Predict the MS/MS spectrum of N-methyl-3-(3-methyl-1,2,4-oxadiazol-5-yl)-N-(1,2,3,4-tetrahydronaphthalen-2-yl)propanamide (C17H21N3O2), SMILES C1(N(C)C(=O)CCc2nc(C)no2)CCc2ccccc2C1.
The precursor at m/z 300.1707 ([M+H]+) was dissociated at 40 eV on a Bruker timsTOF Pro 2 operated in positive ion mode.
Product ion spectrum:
# | mz | I(rel) | Ion
1 | 91.055 | 0.411 | C7H7+
2 | 115.055 | 0.032 | C9H7+
3 | 116.063 | 0.088 | C9H8+
4 | 129.071 | 0.105 | C10H9+
5 | 131.086 | 1.000 | C10H11+
6 | 139.051 | 0.057 | C6H7N2O2+
CCS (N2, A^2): 175.7
